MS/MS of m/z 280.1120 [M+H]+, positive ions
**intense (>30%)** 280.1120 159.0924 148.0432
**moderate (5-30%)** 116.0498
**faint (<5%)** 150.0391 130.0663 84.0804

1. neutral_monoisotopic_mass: 279.1041
2. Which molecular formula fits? C13H17N3O2S
3. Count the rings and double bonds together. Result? 7
4. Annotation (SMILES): N#Cc1cccc(CNCCN2CCCS2(=O)=O)c1
5. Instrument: Bruker timsTOF Pro 2
6. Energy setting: 20 eV
7. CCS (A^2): 167.0
